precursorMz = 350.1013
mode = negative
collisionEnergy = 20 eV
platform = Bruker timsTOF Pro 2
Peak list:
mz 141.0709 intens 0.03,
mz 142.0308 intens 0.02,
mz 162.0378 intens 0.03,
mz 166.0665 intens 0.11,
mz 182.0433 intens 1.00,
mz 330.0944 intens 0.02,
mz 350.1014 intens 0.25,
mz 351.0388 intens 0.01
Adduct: [M-H]-
Formula: C18H16F3NO3
Smiles: O=C(O)C1CN(C(=O)Cc2cccc3ccccc23)CC1C(F)(F)F
